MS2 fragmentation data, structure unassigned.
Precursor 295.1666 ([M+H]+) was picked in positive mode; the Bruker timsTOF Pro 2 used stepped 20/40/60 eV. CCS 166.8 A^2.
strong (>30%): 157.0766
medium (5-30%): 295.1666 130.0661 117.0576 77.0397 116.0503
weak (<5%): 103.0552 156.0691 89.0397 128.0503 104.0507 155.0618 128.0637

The [M+H]+ assignment implies a neutral mass of 295.1666 - 1.0073 = 294.1593 Da.
22 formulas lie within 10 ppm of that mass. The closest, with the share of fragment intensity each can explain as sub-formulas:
C16H18N6 +0.1 ppm, 100%
C13H19FN6O -3.8 ppm, 99%
C16H23FN2S +9.3 ppm, 99%
best_formula=C16H18N6 ppm_error=+0.1 rdbe=11
What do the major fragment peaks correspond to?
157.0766 C10H9N2+, loss of C6H10N4
77.0397 C6H5+, loss of C10H14N6; phenyl
Annotated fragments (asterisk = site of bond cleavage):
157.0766 *Cc1ccn(-c2ccccc2)n1
77.0397 *c1ccccc1
Pretty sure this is c1ccc(-n2ccc(CNC3CCc4ncnn4C3)n2)cc1 - formula checks out as C16H18N6.
